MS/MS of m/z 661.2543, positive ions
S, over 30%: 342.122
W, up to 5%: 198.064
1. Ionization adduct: [2M+Na]+
2. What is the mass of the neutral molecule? 319.1321
3. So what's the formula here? C19H17N3O2
4. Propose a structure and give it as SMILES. CC(c1cc2ccccc2o1)N(C)C(=O)c1n[nH]c2ccccc12
5. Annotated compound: N-[1-(1-benzofuran-2-yl)ethyl]-N-methyl-1H-indazole-3-carboxamide
6. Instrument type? Bruker timsTOF Pro 2
7. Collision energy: 40 eV
8. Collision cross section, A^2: 254.3
